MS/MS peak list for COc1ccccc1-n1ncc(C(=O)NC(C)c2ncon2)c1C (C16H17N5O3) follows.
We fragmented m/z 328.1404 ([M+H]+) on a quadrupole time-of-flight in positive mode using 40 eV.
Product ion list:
97.0403,3
145.0762,4
146.0607,3
146.0837,3
147.0674,3
148.0757,38
157.0765,3
172.0639,22
174.0792,27
183.0563,5
187.0872,4
188.0896,3
189.1025,33
200.0585,96
215.0819,100
258.1245,12
